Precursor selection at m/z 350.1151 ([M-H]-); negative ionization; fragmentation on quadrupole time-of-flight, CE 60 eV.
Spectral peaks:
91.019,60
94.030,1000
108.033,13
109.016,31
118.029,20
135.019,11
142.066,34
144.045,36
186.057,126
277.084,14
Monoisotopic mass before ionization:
351.1219
Which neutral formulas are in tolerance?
C12H23ClN5O3P (-0.9 ppm), C19H17N3O4 (+1.3 ppm), C10H23ClFN3O7 (+4.3 ppm), C17H22FN3S2 (-4.4 ppm), C13H26N3O2PS2 (+5.6 ppm); 76 CHNOPSFCl formulas within 10 ppm
What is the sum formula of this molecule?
C19H17N3O4
SMILES:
COc1ccc(NC(=O)COc2cccc(Oc3ccccn3)c2)cn1
Assigned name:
N-(6-methoxypyridin-3-yl)-2-[3-(pyridin-2-yloxy)phenoxy]acetamide
